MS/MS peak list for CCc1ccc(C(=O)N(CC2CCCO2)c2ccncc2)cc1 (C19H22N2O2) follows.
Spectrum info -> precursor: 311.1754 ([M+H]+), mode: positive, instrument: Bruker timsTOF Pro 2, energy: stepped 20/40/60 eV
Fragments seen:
30-100% at m/z 85.065 [C5H9O+] / 133.065 [C9H9O+] / 216.139 [C14H18NO+] / 311.176 [C19H23N2O2+].
5-30% at m/z 67.054 [C5H7+] / 77.039 [C6H5+] / 79.054 [C6H7+] / 103.055 [C8H7+] / 105.070 [C8H9+] / 132.081 [C9H10N+].
0-5% at m/z 161.107 [C10H13N2+].
CCS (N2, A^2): 179.4
